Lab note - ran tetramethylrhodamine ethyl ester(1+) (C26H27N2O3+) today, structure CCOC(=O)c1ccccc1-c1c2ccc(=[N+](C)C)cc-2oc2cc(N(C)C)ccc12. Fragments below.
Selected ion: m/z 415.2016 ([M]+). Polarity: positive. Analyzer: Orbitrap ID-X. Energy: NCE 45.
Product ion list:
mz | I(rel) | Ion
:--- | :--- | :---
387.1706 | 999 | C24H23N2O3+
119.0846 | 334 | 
415.2021 | 211 | C26H27N2O3+
371.1395 | 37 | C23H19N2O3+
107.0848 | 21 | 
